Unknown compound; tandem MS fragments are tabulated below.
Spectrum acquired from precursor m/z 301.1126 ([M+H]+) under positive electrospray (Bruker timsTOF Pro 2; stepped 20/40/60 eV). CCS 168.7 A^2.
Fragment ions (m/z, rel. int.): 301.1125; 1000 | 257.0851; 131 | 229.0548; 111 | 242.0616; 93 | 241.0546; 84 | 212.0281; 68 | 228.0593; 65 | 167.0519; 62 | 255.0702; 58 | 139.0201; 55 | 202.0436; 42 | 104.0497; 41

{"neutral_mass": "300.1045", "precursor_ion": "C15H17N4OS+", "fragments": "257.0851 C13H13N4S+, 255.0702 C13H11N4S+, 241.0546 C12H9N4S+, 229.0548 C11H9N4S+, 212.0281 C11H6N3S+", "formula": "C15H16N4OS", "rdbe": "10", "groups": "alcohol; aniline nitrogen; benzene ring; pyrimidine", "smiles": "CCN(CCO)c1ncnc2c(-c3ccccc3)nsc12"}
